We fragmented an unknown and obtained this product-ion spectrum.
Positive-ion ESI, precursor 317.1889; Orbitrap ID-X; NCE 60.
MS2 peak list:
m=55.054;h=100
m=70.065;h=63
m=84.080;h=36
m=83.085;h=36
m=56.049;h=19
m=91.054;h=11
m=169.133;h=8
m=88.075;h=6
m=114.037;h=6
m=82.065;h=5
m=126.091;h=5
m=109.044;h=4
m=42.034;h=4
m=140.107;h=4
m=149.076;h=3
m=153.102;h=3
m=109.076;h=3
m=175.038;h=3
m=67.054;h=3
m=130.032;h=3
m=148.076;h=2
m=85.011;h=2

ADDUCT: [M+H]+
FORMULA: C15H28N2O3S
GROUPS: tertiary amine; sulfonamide; piperidine; morpholine
SMILES: O=S(=O)(C1CCCCC1)N1CCC(N2CCOCC2)CC1
NAME: 4-[1-(cyclohexanesulfonyl)piperidin-4-yl]morpholine
